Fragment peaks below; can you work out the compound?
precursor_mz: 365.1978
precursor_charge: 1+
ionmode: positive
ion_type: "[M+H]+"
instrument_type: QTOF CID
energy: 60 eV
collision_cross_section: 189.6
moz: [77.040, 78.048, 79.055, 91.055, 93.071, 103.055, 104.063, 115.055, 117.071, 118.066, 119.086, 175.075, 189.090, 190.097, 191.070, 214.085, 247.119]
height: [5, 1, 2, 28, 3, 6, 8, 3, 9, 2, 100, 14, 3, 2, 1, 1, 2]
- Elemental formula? C21H24N4O2
- Structure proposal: Cc1ccc(CN(C)C(=O)c2cc(C3CC3)nc3c2c(=O)[nH]n3C)c(C)c1
